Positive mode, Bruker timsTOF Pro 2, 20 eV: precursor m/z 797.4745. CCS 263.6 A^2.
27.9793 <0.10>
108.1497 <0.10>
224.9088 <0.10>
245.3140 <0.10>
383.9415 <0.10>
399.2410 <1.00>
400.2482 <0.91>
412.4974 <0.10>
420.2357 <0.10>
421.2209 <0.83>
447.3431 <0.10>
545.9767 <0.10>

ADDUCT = [2M+H]+
FORMULA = C22H30N4O3
FRAGMENTS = 399.2410 C22H31N4O3+
